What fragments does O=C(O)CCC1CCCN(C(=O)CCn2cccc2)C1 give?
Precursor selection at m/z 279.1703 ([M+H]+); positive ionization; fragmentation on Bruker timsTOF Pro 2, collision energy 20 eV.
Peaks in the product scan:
80.0500=9.4 C5H6N+ | 96.0812=6.5 C6H10N+ | 122.0606=18.2 C7H8NO+ | 140.1073=100.0 C8H14NO+ | 158.1181=22.2 C8H16NO2+ | 212.1282=22.4 C11H18NO3+ | 261.1600=6.6 C15H21N2O2+ | 279.1713=35.5 C15H23N2O3+
CCS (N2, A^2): 161.1
